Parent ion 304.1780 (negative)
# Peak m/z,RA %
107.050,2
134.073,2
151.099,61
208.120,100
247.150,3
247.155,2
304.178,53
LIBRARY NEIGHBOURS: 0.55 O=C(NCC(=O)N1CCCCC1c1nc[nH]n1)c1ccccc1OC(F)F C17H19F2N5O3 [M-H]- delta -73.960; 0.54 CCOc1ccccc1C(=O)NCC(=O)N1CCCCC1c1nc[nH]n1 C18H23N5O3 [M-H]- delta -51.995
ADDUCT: [M-H]-
FORMULA: C15H23N5O2
FRAGMENTS: 208.120 C9H14N5O-; 151.099 C7H11N4-
SMILES: CNC(=O)c1nc(C2CCN(C(=O)C3CC3(C)C)CC2)n[nH]1
INSTRUMENT: Bruker timsTOF Pro 2
COLLISION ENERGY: 40 eV
CCS: 194.8
